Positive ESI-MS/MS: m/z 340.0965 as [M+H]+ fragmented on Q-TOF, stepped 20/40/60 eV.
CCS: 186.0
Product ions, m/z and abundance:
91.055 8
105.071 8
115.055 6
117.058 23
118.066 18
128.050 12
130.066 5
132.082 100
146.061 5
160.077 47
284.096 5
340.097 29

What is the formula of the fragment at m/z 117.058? C8H7N+. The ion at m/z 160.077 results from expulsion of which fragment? C7H5ClN4. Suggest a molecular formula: C17H14ClN5O. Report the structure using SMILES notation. N1(C(=O)Cn2nnc(-c3cccc(Cl)c3)n2)CCc2ccccc21.
